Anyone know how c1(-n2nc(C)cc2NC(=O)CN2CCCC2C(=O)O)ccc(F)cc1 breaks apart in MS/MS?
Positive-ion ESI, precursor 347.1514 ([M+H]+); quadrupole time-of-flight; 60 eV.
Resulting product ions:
# Peak m/z  RelativeIntensity  assignment
70.0667  24  C4H8N+
82.0663  4  C5H8N+
83.0302  2
100.0765  100  C5H10NO+
110.0408  7
124.0564  44
128.0712  28  C6H10NO2+
134.0403  3
135.0477  4
148.0563  5
150.0591  4
151.0672  27
152.0647  10
175.0675  5  C10H8FN2+
192.0941  15  C10H11FN3+
218.0731  3  C11H9FN3O+
